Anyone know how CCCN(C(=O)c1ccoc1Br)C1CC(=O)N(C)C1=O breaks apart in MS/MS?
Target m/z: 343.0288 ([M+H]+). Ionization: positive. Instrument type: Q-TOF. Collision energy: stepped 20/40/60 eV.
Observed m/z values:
106.913 = 3; 116.934 = 6; 125.107 = 2; 130.913 = 12; 172.924 = 100
